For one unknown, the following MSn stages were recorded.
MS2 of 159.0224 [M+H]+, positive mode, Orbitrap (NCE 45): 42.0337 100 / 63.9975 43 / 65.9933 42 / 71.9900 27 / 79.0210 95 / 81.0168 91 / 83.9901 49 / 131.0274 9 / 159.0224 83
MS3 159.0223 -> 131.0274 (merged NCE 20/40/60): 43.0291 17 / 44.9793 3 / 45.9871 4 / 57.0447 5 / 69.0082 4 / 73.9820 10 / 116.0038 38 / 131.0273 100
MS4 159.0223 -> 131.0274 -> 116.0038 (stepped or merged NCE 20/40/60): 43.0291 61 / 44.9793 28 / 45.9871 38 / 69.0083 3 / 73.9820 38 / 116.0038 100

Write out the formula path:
C5H7N2O2S+ -(CO)-> C4H7N2OS+ -(CH3)-> C3H4N2OS+
formula: C5H6N2O2S
smiles: CNc1nc(C(=O)O)cs1
name: 2-(methylamino)-1,3-thiazole-4-carboxylic acid
